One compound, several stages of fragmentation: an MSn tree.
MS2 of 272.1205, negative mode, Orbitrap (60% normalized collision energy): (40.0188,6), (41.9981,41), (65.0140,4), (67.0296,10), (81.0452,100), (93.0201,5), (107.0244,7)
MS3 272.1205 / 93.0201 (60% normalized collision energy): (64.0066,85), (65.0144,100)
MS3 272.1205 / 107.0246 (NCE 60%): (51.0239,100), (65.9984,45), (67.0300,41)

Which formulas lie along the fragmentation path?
C15H15FN3O-, minus C10H12FN gives C5H3N2O-
Question: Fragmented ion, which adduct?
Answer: [M-H]-
Question: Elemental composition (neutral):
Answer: C15H16FN3O
Question: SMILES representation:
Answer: CC1(c2ccc(F)cc2)CC1NC(=O)Cc1ccn[nH]1
Question: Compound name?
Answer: N-[2-(4-fluorophenyl)-2-methylcyclopropyl]-2-(1H-pyrazol-5-yl)acetamide
